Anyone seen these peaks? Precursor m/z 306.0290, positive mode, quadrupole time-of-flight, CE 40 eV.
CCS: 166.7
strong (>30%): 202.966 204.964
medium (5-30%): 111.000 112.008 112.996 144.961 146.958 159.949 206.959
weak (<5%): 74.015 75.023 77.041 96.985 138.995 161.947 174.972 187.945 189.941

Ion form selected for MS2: [M+H]+. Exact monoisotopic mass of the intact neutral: 305.0222. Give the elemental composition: C12H13Cl2NO4. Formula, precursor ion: C12H14Cl2NO4+. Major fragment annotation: 202.966 C8H5Cl2O2+, 159.949 C6H2Cl2O+, 144.961 C6H3Cl2+, 112.008 C6H5Cl+, 111.000 C6H4Cl+. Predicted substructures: carboxylic acid; amide; methoxy; benzene ring; aryl chloride. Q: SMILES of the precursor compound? COc1c(Cl)cc(C(=O)NC(C)(C)C(=O)O)cc1Cl.
